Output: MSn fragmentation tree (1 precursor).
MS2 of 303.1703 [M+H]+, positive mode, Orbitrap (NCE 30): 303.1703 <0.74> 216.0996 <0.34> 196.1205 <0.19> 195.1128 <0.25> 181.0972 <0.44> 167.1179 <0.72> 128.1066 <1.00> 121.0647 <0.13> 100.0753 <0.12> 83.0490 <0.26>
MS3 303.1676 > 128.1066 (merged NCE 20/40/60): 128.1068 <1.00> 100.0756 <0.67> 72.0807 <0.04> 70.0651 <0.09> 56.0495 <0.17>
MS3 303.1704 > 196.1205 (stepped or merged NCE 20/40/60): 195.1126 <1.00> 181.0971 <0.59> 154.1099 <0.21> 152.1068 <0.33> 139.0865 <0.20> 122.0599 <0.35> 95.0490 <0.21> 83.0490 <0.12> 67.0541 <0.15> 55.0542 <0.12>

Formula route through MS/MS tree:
C17H23N2O3+ -(C7H7O)-> C10H16N2O2+
Give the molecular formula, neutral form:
C17H22N2O3
Structure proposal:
Cc1ccccc1OCC(=O)NN=C1CC(=O)CC(C)(C)C1
